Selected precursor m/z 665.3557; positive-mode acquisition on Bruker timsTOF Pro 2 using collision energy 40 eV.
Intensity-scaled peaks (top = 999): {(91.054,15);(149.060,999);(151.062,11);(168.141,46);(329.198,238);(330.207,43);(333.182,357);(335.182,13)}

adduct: [2M+H]+
formula: C18H24N2O4
smiles: COc1cccc(C(=O)NC2CCC(=O)NC2C2CCCO2)c1C
